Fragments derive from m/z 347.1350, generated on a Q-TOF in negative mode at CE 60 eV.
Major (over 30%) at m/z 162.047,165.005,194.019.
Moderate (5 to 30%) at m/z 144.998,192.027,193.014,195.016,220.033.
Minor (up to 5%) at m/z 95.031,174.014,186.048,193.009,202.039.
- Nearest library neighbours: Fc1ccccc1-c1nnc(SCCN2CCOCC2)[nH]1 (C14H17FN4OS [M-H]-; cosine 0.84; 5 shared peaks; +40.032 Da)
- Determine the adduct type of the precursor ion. [M-H]-
- Possible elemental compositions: C17H21FN4OS (+0.8 ppm), C9H25FN6O3S2 (+2.6 ppm), C10H25ClN4O7 (+3.2 ppm), C10H26FN4O4PS (+7.6 ppm), C15H25ClN2O5 (-8.4 ppm); 68 CHNOPSFCl formulas within 10 ppm
- Molecular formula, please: C17H21FN4OS
- Top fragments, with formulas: 194.019 C8H5FN3S-; 174.014 C8H4N3S-; 162.047 C8H5FN3-; 95.031 C6H4F-
- What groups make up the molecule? amide; thioether; benzene ring; piperidine; aryl fluoride
- Give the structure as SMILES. CC1CCN(C(=O)C(C)Sc2nc(-c3ccccc3F)n[nH]2)CC1
- Compound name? 2-{[3-(2-fluorophenyl)-1H-1,2,4-triazol-5-yl]sulfanyl}-1-(4-methylpiperidin-1-yl)propan-1-one
